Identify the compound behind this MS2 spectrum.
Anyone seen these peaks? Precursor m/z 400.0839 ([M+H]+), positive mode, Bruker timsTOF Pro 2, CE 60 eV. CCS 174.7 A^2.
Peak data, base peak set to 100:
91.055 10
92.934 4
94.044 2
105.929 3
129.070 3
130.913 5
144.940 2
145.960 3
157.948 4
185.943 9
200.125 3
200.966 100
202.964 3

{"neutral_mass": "399.0758", "precursor_ion": "C17H21BrF2N3O+", "fragments": "200.966 C6H6BrN2O+; 185.943 C5H3BrN2O+; 157.948 C4H3BrN2+; 129.070 C10H9+", "formula": "C17H20BrF2N3O", "rdbe": "8", "groups": "amide, benzene ring, pyrazole, aryl bromide", "smiles": "N(C)(C(=O)c1[nH]nc(CC)c1Br)C(CCc1ccccc1)C(F)F"}
